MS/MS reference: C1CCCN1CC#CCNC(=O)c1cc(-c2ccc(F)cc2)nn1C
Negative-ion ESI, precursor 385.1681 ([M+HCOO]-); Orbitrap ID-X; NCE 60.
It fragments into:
M/Z | 54.0343 | 44.9977 | 108.0812 | 120.0249 | 175.0670 | 52.0187 | 155.0604 | 268.0881
Relative | 100 | 55 | 42 | 25 | 9 | 4 | 3 | 3
